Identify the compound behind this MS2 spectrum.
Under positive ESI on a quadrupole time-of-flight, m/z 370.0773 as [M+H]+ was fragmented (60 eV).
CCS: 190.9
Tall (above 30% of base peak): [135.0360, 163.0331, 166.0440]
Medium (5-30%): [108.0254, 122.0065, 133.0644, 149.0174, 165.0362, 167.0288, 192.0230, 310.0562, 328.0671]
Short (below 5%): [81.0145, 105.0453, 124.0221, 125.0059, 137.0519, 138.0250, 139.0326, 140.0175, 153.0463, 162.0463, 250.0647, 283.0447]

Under [M+H]+, neutral M equals 370.0773 - 1.0073 = 369.0700 Da.
Accurate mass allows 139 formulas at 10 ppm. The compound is C17H12FN5O2S (+1.2 ppm, 14 rings plus double bonds).
Proposed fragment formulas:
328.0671 C15H11FN5OS+, loss of ketene (C2H2O)
310.0562 C15H9FN5S+, loss of C2H4O2
192.0230 C8H6N3OS+, loss of C9H7FN2O
137.0519 C7H6FN2+, loss of C10H7N3O2S
135.0360 C7H4FN2+, loss of C10H9N3O2S
Explained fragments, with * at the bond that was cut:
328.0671 *Nc1nc2ccc(NC(=O)c3cc(F)cc4[nH]cnc34)cc2s1
137.0519 *c1cc(F)cc2[nH]cnc12
135.0360 *c1cc(F)cc2[nH]cnc12
Note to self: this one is CC(=O)Nc1nc2ccc(NC(=O)c3cc(F)cc4[nH]cnc34)cc2s1, C17H12FN5O2S.
